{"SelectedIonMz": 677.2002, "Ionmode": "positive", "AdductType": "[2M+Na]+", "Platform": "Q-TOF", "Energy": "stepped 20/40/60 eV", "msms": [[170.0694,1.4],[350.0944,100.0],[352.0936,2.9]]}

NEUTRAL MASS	327.1041
FORMULA	C17H17N3O2S
SMILES	COc1cccc(SCC(=O)NCc2cn3ccccc3n2)c1
